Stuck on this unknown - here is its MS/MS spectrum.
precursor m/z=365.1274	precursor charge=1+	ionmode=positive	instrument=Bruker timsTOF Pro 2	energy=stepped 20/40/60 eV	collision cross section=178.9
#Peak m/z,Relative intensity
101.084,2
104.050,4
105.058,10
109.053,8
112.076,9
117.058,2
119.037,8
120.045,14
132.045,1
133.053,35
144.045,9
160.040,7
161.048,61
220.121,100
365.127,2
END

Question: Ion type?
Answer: [M+H]+
Question: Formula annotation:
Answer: C16H20N4O4S
Question: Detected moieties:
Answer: amide, aniline nitrogen, sulfonamide, benzene ring, pyrazole
Question: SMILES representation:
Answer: CCCNC(=O)C1CN(S(=O)(=O)c2cnn(C)c2)c2ccccc2O1
